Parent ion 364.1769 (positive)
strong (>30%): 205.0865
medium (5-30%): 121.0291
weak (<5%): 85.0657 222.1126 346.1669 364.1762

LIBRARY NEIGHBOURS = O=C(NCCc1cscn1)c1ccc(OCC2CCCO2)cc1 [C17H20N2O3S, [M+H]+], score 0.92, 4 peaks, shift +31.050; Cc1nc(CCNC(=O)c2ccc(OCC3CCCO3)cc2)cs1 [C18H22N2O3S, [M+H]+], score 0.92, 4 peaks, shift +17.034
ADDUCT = [M+H]+
NEUTRAL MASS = 363.1682
FORMULA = C19H25NO6
FRAGMENTS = 205.0865 C12H13O3+, 121.0291 C7H5O2+
SMILES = O=C(O)CC1(NC(=O)c2ccc(OCC3CCCO3)cc2)CCOCC1
INSTRUMENT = Bruker timsTOF Pro 2
COLLISION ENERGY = 20 eV
CCS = 191.7
